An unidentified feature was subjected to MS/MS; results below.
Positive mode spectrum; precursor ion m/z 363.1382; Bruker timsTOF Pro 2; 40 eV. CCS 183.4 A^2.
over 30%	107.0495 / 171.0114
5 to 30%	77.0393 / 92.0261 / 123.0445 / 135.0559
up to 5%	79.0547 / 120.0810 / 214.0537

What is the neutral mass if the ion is [M+H]+? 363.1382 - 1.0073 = 362.1309 Da.
Taking C18H22N2O4S from the 105 candidates at 10 ppm (+2.5 ppm error, RDBE 9).
Fragment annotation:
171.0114 C7H7O3S+, loss of C11H16N2O
107.0495 C7H7O+, loss of C11H16N2O3S
92.0261 C6H4O+, loss of C12H19N2O3S
77.0393 C6H5+, loss of C12H18N2O4S; phenyl
Portions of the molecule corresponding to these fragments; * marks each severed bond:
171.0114 *S(=O)(=O)c1ccc(OC)cc1
107.0495 *c1ccc(OC)cc1
92.0261 *Oc1ccc(*)cc1
77.0393 *c1ccc(*)cc1
Name: N-(2,6-dimethylphenyl)-2-(N-methyl-4-methoxybenzenesulfonamido)acetamide; Formula: C18H22N2O4S; SMILES: COc1ccc(S(=O)(=O)N(C)CC(=O)Nc2c(C)cccc2C)cc1
